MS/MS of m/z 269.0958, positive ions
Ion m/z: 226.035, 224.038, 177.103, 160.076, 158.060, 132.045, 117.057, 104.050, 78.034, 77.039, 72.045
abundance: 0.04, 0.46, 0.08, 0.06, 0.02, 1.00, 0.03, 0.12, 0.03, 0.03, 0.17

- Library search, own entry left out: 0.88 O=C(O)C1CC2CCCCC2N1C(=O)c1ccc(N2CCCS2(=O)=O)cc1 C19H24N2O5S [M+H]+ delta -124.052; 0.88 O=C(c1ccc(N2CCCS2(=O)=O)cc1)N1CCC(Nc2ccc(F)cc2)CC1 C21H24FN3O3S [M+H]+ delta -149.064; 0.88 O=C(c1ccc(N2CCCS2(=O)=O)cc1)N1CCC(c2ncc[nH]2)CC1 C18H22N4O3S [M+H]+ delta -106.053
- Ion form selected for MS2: [M+H]+
- Which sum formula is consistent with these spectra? C12H16N2O3S
- Which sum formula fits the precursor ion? C12H17N2O3S+
- Major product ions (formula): 224.038 C10H10NO3S+; 177.103 C10H13N2O+; 132.045 C8H6NO+; 104.050 C7H6N+; 72.045 C3H6NO+
- Which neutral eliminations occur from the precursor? C2H7N (dimethylamine or ethylamine) to 224.038
- Best-matching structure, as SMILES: CN(C)C(=O)c1ccc(N2CCCS2(=O)=O)cc1
- Instrument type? Bruker timsTOF Pro 2
- Collision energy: 40 eV
- Collision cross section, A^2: 162.1
